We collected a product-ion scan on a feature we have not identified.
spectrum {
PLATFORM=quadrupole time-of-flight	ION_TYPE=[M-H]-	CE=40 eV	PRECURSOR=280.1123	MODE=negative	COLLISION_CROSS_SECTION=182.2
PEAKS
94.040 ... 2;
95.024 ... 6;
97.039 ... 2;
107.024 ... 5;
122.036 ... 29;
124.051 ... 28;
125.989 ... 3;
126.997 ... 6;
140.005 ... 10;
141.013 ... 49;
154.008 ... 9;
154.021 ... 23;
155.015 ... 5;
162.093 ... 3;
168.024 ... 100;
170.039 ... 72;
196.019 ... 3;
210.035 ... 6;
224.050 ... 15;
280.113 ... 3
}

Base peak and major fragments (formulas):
170.039 C6H8N3OS-, 168.024 C6H6N3OS-, 141.013 C5H5N2OS-
Ion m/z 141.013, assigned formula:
C5H5N2OS-
Lost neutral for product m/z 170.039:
C7H10O
Which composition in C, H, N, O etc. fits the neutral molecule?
C13H19N3O2S
Determine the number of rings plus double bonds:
6
Write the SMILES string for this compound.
C=C(C)CC(C)C(=O)NCc1cc(=O)nc(SC)[nH]1
Compound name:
2,4-dimethyl-N-{[2-(methylsulfanyl)-6-oxo-3,6-dihydropyrimidin-4-yl]methyl}pent-4-enamide
